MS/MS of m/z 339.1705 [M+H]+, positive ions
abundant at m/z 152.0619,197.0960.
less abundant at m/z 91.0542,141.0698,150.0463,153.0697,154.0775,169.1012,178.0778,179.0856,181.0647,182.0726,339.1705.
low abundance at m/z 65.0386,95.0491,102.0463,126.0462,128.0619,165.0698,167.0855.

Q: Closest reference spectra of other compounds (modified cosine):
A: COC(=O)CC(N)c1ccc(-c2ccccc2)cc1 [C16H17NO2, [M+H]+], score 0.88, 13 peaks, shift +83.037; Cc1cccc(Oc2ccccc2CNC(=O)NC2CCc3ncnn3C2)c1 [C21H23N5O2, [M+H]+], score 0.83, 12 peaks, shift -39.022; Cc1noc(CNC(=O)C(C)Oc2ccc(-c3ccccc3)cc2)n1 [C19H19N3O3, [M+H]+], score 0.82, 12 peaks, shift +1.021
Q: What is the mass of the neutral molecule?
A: 338.1630
Q: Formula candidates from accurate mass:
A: C20H22N2O3 (+0.5 ppm), C17H26ClF3O (+2.4 ppm), C19H27ClO3 (-4.9 ppm); 23 CHNOPSFCl formulas within 5 ppm
Q: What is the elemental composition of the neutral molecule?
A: C20H22N2O3
Q: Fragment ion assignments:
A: 197.0960 C14H13O+; 182.0726 C13H10O+; 181.0647 C13H9O+; 154.0775 C12H10+; 152.0619 C12H8+
Q: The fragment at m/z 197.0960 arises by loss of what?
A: C6H10N2O2
Q: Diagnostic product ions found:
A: 91.0542 = benzyl/tropylium
Q: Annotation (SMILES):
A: Cc1ccc(Oc2ccccc2CNC(=O)C2CCNC(=O)C2)cc1
Q: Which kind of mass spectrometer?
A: Orbitrap ID-X, MSn scans merged into one pseudo-MS2
Q: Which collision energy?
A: stepped or merged NCE 15/20/40/60
